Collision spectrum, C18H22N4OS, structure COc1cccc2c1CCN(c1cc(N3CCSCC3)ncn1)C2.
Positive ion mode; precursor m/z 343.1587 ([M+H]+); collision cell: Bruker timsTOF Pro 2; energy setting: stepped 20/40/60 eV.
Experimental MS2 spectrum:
- intense: 343.1597
- moderate: 209.0861; 135.0736; 181.0564; 153.0298
- faint: 269.1404; 283.1562; 327.1286
CCS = 188.5
